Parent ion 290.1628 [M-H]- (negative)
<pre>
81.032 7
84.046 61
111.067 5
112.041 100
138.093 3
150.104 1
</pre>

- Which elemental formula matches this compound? C14H21N5O2
- Write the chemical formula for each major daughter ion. 112.041 C5H6NO2-, 111.067 C4H7N4-, 84.046 C4H6NO-
- Which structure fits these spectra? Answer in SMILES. CN(Cc1nnc[nH]1)C(=O)C1CC(=O)N(C2CCCC2)C1
- Which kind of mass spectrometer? Bruker timsTOF Pro 2
- CE: 60 eV
- CCS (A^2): 169.4
